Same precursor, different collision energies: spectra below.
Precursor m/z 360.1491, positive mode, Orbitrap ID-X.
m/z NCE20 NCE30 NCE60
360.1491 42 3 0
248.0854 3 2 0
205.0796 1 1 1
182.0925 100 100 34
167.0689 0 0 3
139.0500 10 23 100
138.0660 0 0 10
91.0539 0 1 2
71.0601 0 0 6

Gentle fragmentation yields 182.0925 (C8H12N3O2+) as the main ion, while stronger fragmentation makes 139.0500 (C6H7N2O2+) the main ion.
Q: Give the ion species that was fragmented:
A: [M+H]+
Q: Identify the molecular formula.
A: C17H21N5O2S
Q: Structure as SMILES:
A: n1(CCNC(=O)c2cn(C)nc2OC)nc(C)c(-c2cccs2)c1C
